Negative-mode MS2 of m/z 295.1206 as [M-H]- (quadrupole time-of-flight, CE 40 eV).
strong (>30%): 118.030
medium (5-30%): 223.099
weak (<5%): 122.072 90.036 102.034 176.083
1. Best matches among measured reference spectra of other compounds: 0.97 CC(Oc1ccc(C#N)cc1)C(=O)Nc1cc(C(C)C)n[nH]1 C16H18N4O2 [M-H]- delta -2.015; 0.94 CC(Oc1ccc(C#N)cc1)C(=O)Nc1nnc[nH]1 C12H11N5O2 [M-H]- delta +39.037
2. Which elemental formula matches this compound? C16H16N4O2
3. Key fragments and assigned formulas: 223.099 C13H11N4-; 122.072 C6H8N3-; 118.030 C7H4NO-
4. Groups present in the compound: amide, nitrile, benzene ring, pyrazole
5. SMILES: C1CC1c1cc(NC(=O)C(C)Oc2ccc(C#N)cc2)[nH]n1
